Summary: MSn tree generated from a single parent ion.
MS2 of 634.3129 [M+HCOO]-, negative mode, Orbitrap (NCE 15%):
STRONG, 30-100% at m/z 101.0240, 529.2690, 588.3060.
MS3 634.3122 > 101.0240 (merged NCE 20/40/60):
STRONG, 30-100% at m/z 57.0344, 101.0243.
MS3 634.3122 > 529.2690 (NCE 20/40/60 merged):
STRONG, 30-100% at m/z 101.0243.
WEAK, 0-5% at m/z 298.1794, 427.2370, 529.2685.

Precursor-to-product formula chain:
C35H44N3O8- -(C3H7NO3)-> C32H37N2O5-
FORMULA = C34H43N3O6
SMILES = CC(=O)NC1CC(=O)C23C(=O)NC(Cc4c[nH]c5ccccc45)C2C(C)=C(C)C(O)C3C=CCC(C)C=C(C)C(O)C1O
